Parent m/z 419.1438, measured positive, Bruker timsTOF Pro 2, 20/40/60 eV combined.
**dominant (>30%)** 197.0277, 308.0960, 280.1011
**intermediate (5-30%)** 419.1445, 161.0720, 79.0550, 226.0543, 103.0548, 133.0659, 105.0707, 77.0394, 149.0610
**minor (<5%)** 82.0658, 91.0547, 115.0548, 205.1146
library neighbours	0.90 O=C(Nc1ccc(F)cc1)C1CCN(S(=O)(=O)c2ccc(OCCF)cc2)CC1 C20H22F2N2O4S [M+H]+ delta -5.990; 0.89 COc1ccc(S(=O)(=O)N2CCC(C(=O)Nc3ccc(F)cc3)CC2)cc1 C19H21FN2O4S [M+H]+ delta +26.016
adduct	[M+H]+
formula	C21H23FN2O4S
fragments	308.0960 C15H18NO4S+, 91.0547 C7H7+, 82.0658 C5H8N+
smiles	c1cc(OC2CC2)ccc1S(=O)(=O)N1CCC(C(=O)Nc2ccc(F)cc2)CC1
name	1-(4-cyclopropoxybenzenesulfonyl)-N-(4-fluorophenyl)piperidine-4-carboxamide
